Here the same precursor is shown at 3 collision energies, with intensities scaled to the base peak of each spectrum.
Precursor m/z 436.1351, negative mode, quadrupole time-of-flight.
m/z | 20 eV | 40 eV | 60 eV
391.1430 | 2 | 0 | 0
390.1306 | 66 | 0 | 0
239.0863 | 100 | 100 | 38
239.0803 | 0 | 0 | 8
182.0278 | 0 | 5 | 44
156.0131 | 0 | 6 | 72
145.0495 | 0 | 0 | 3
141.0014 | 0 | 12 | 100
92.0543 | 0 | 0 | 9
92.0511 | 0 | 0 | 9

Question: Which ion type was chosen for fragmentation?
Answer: [M+HCOO]-
Question: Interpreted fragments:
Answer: 390.1306 C19H21FN3O3S-; 182.0278 C8H8NO2S-; 141.0014 C6H5O2S-
Question: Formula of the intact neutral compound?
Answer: C19H22FN3O3S
Question: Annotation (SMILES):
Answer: O=C(NCc1cccc(F)c1)N1CCCN(S(=O)(=O)c2ccccc2)CC1
Question: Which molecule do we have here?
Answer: 4-(benzenesulfonyl)-N-[(3-fluorophenyl)methyl]-1,4-diazepane-1-carboxamide
